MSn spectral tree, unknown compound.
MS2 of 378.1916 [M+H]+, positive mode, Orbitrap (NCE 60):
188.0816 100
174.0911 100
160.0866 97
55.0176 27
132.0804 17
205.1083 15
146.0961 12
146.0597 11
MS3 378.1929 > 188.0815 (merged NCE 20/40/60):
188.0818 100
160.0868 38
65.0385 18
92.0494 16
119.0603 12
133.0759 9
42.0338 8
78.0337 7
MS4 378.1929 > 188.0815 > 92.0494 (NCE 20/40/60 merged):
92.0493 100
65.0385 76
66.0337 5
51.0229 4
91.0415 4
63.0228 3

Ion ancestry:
C21H24N5O2+ -(C11H14N2O)-> C10H10N3O+ -(C4H4N2O)-> C6H6N+
- Best-fit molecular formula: C21H23N5O2
- Canonical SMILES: Cc1nc2c(cc1C(=O)NC(C)c1ccc3c(c1)CCC(=O)N3)c(C)nn2C
